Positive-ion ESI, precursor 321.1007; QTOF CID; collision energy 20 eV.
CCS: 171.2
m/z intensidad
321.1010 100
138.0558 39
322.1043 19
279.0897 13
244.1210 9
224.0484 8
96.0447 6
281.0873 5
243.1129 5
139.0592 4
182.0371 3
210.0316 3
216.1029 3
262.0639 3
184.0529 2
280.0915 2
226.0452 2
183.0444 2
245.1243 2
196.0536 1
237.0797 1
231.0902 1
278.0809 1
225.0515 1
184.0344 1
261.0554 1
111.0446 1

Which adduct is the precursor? [M+H]+. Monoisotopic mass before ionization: 320.0928. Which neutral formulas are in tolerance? C16H17ClN2O3 (+2.0 ppm), C12H15F3N4OS (+4.9 ppm), C14H21FO3S2 (+5.7 ppm), C9H16N6O5S (+9.8 ppm); 75 CHNOPSFCl formulas within 10 ppm. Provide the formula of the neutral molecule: C16H17ClN2O3. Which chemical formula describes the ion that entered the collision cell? C16H18ClN2O3+. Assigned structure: Cc1onc(CC)c1C(=O)N1CC(C)Oc2c(Cl)cccc21.
